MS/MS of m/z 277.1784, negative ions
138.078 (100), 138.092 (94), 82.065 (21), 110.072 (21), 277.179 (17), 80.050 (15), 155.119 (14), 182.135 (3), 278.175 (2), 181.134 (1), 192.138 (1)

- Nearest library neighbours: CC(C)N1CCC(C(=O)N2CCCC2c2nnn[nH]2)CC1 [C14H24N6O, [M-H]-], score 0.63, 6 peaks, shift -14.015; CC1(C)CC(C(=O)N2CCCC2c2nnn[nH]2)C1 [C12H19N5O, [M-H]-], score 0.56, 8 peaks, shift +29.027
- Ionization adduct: [M-H]-
- Uncharged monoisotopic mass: 278.1855
- Determine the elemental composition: C13H22N6O
- What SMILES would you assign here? CN1CCC(CC(=O)N2CCCC2c2nnn[nH]2)CC1
- Name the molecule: 2-(1-methylpiperidin-4-yl)-1-[2-(1H-1,2,3,4-tetrazol-5-yl)pyrrolidin-1-yl]ethan-1-one
- Instrument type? Bruker timsTOF Pro 2
- CE: 40 eV
- CCS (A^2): 168.5
